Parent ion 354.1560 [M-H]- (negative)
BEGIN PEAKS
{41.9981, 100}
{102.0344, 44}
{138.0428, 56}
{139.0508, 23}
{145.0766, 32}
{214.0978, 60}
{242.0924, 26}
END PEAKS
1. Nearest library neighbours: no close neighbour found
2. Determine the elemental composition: C18H21N5O3
3. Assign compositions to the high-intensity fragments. 214.0978 C12H12N3O-; 145.0766 C9H9N2-; 139.0508 C6H7N2O2-; 102.0344 C7H4N-; 41.9981 CNO-
4. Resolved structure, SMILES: CN1C(=O)NC2(CCN(C(=O)c3cc(C#N)cc(N(C)C)c3)CC2)C1=O
5. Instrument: Orbitrap ID-X
6. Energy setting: NCE 45%
